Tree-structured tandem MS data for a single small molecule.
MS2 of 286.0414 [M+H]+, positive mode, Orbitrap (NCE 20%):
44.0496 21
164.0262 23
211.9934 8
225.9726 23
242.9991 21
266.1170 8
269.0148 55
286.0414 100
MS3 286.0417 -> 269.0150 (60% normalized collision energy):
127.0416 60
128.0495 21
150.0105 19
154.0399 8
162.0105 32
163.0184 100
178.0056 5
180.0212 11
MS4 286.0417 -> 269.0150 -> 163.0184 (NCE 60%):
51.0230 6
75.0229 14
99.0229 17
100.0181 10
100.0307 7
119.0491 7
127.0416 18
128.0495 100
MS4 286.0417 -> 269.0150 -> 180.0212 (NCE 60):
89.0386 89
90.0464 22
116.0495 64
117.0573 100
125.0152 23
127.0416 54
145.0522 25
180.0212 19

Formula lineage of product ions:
C11H13ClN3O2S+ -(H3N)-> C11H10ClN2O2S+ -(C2H4NO2S)-> C9H6ClN+
Chemical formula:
C11H12ClN3O2S
Identify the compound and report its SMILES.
c1nccc2c(Cl)ccc(S(=O)(=O)NCCN)c12
